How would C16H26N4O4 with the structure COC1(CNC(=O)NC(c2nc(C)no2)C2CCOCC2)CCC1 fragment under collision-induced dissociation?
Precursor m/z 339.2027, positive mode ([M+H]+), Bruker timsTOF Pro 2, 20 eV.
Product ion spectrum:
114.0922 (999), 198.1244 (970), 307.1766 (764), 84.0811 (171), 339.2030 (129), 116.1078 (119), 97.0651 (100), 224.1041 (46)
Ion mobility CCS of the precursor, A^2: 182.0
